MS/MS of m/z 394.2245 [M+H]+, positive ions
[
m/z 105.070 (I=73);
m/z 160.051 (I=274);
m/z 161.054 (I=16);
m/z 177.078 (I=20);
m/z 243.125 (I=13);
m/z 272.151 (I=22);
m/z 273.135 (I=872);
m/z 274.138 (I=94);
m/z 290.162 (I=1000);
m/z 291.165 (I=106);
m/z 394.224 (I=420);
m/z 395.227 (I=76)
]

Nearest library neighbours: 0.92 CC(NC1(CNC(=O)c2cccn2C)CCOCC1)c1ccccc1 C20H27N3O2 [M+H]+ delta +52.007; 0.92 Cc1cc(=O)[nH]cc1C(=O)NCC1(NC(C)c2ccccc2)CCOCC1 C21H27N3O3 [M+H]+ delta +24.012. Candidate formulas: C19H36FNO2S2 (+0.2 ppm), C13H29FN9O2P (+1.6 ppm), C22H27N5O2 (+1.9 ppm), C17H28ClN9 (+4.1 ppm), C20H37Cl2NO2 (-7.4 ppm); 45 CHNOPSFCl formulas within 10 ppm. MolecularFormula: C22H27N5O2. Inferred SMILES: Cc1ccn2ncc(C(=O)NCC3(NC(C)c4ccccc4)CCOCC3)c2n1. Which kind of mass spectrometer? Bruker timsTOF Pro 2. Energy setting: 20 eV. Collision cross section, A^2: 198.3.
